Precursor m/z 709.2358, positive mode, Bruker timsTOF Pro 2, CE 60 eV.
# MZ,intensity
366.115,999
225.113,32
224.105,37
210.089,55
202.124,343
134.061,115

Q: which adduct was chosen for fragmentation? [2M+Na]+
Predicted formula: C19H21NO3S
Label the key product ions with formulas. 366.115 C19H21NNaO3S+; 224.105 C13H15NNaO+; 210.089 C12H13NNaO+; 134.061 C8H8NO+
Q: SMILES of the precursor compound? O=C(NC1CCCC1)c1ccccc1CS(=O)(=O)c1ccccc1
